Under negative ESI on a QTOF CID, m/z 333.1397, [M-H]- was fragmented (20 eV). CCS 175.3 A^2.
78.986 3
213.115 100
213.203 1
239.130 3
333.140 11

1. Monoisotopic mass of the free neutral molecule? 334.1463
2. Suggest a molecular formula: C16H22N4O2S
3. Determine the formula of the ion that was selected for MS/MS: C16H21N4O2S-
4. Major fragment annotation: 213.115 C12H13N4-, 78.986 CH3O2S-
5. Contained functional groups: sulfone, tertiary amine, benzene ring, pyrimidine
6. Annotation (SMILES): CS(=O)(=O)CC(C)N(Cc1nc(N)c2ccccc2n1)C1CC1
7. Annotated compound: 2-{[cyclopropyl(1-methanesulfonylpropan-2-yl)amino]methyl}quinazolin-4-amine
